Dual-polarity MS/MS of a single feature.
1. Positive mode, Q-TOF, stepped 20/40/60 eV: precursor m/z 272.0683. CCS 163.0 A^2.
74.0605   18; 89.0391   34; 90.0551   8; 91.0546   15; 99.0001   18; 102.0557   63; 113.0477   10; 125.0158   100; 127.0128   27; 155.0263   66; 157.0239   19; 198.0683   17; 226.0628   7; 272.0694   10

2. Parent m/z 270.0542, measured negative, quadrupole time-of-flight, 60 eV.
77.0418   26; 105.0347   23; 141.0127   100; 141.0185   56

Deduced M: 271.0610 from 272.0683 as [M+H]+, 271.0615 from 270.0542 as [M-H]-.
Formula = C12H14ClNO4
Fragments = from the [M+H]+ precursor, 155.0263 C8H8ClO+; 125.0158 C7H6Cl+; 102.0557 C4H8NO2+; 89.0391 C7H5+; 74.0605 C3H8NO+
Smiles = Cc1cc(Cl)ccc1OCC(=O)N(C)CC(=O)O
